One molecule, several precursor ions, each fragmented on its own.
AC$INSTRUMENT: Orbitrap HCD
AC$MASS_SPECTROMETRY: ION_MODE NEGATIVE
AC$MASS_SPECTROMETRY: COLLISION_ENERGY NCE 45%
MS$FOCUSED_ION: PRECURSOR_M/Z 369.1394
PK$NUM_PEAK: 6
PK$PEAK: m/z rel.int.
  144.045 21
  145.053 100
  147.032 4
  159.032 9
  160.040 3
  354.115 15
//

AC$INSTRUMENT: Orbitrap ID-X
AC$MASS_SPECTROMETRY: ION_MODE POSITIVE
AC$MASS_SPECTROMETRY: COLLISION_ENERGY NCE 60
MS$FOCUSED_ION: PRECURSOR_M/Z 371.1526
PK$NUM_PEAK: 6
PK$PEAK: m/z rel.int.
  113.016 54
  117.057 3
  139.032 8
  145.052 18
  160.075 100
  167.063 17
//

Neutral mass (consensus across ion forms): 370.1467 from 369.1394 as [M-H]-; 370.1453 from 371.1526 as [M+H]+
Q: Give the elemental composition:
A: C19H22N4O2S
Q: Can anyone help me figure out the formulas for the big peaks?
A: from the [M-H]- precursor, 354.115 C18H18N4O2S-; 144.045 C9H6NO-
Q: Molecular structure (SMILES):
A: COc1ccc2[nH]cc(CC(=O)NC3CCN(c4nccs4)CC3)c2c1
